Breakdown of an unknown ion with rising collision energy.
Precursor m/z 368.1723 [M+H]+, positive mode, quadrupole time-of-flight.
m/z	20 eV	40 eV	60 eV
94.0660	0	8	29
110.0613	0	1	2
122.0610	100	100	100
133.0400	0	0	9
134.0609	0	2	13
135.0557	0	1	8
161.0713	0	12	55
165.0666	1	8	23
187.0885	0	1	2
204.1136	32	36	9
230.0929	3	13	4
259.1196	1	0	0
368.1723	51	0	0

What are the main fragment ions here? 230.0929 C12H12N3O2+, 204.1136 C11H14N3O+, 165.0666 C8H9N2O2+, 161.0713 C9H9N2O+, 122.0610 C7H8NO+, 94.0660 C6H8N+
Elemental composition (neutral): C19H21N5O3
Can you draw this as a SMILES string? COc1ccc(CNC(=O)N2CCN(c3nc4ccccc4o3)CC2)cn1
